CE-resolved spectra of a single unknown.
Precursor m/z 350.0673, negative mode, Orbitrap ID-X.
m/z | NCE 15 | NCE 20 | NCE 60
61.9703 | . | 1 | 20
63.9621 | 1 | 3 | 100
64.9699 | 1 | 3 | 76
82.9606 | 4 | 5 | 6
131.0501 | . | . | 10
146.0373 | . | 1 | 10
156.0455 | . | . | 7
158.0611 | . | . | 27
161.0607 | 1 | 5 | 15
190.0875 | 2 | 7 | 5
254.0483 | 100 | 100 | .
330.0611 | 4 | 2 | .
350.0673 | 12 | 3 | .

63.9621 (O2S-) becomes the base peak at high energy, while 254.0483 (C11H12NO4S-) holds that role at low energy.
ADDUCT	[M-H]-
FRAGMENTS	254.0483 C11H12NO4S-; 161.0607 C10H9O2-; 158.0611 C10H8NO-; 131.0501 C9H7O-; 64.9699 HO2S-; 63.9621 O2S-; 61.9703 NOS-
FORMULA	C14H16F3NO4S
SMILES	c1(C(CNS(=O)(=O)CCC(F)(F)F)OC)cc2ccccc2o1
NAME	N-[2-(1-benzofuran-2-yl)-2-methoxyethyl]-3,3,3-trifluoropropane-1-sulfonamide
